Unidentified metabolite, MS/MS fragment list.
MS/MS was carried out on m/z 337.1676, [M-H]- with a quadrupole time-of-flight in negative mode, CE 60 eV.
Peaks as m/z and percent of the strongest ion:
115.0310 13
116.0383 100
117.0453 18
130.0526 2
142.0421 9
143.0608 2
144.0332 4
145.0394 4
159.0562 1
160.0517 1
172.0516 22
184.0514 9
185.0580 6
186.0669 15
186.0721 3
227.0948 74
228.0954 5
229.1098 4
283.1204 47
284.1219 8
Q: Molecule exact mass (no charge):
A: 338.1743
Q: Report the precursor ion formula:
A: C19H21N4O2-
Q: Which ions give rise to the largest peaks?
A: 283.1204 C15H15N4O2-, 227.0948 C12H11N4O-, 186.0669 C10H8N3O-, 172.0516 C9H6N3O-, 116.0383 C7H4N2-
Q: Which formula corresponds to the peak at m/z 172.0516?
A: C9H6N3O-
Q: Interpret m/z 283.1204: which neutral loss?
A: C4H6
Q: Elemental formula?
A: C19H22N4O2
Q: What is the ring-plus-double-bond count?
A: 11
Q: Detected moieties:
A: amide; benzene ring; piperazine; imidazole
Q: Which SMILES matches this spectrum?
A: O=C(c1ccc2[nH]cnc2c1)N1CCN(C(=O)C2CC=CCC2)CC1
Q: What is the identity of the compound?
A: 5-[4-(cyclohex-3-ene-1-carbonyl)piperazine-1-carbonyl]-1H-1,3-benzodiazole
